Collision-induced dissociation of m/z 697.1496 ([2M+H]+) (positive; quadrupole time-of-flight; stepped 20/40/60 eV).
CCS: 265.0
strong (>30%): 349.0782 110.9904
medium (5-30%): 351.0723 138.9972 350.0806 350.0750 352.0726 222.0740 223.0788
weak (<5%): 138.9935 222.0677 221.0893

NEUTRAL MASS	348.0699
PRECURSOR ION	C34H35Cl2N4O4S2+
FRAGMENTS	222.0677 C12H13ClNO+; 138.9935 C7H4ClO+; 110.9904 C5H3OS+
FORMULA	C17H17ClN2O2S
RDBE	10
GROUPS	amide; benzene ring; piperidine; thiophene; aryl chloride
SMILES	O=C(NC1CCN(C(=O)c2cccc(Cl)c2)CC1)c1ccsc1
